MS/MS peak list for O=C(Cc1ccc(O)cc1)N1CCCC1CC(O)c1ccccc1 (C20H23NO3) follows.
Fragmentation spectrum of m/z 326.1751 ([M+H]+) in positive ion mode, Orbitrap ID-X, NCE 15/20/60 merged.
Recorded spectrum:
{70.065, 100%} [C4H8N+] {91.054, 6%} [C7H7+] {107.049, 13%} [C7H7O+] {115.054, 2%} [C9H7+]
{129.070, 2%} [C10H9+] {204.102, 36%} [C12H14NO2+] {308.164, 15%} [C20H22NO2+] {326.175, 5%} [C20H24NO3+]
